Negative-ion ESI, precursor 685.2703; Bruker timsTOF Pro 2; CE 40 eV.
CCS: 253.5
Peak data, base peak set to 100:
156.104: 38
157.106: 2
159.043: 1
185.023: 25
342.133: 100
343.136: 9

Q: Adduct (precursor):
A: [2M-H]-
Q: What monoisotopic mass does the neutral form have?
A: 343.1395
Q: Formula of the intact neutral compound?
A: C17H20F3NO3
Q: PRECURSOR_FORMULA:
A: C34H39F6N2O6-
Q: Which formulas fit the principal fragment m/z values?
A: 156.104 C8H14NO2-
Q: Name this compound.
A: 2-(1-{2-[4-(trifluoromethyl)phenyl]acetyl}azepan-4-yl)acetic acid
Q: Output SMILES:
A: O=C(O)CC1CCCN(C(=O)Cc2ccc(C(F)(F)F)cc2)CC1
